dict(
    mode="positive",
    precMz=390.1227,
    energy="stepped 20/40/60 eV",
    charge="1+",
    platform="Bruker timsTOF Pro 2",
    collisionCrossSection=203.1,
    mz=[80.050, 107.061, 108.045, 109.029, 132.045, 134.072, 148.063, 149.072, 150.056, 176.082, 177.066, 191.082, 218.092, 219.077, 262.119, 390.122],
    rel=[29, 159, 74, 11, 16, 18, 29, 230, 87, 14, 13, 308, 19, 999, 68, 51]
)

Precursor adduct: [M+H]+. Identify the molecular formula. C19H20ClN3O4. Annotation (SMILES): CC(=O)Nc1cc(NC(C)=O)cc(C(=O)NCCOc2ccc(Cl)cc2)c1. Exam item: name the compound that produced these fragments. N-[2-(4-chlorophenoxy)ethyl]-3,5-diacetamidobenzamide.
